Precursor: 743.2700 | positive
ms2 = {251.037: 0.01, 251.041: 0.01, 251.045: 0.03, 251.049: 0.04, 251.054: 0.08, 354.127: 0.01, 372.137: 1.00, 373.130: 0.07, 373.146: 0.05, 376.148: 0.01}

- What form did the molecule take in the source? [2M+H]+
- Neutral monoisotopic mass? 371.1304
- Which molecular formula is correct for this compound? C19H21N3O3S
- Formula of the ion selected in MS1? C38H43N6O6S2+
- Proposed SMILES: Cc1ccc(C(=O)N2CSCC2C(=O)Nc2ccc(C)c(C)c2)c(=O)[nH]1
- Which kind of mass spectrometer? Bruker timsTOF Pro 2
- Energy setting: 20 eV
- Collision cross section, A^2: 257.0
